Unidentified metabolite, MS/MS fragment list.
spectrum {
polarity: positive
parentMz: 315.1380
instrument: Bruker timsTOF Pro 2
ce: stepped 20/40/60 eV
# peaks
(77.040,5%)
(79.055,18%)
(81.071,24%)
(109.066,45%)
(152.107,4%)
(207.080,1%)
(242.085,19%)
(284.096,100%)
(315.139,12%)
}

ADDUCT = [M+H]+
FORMULA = C14H22N2O4S
SMILES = CNC(=O)CC1CS(=O)(=O)CCN1C(=O)C#CC(C)(C)C
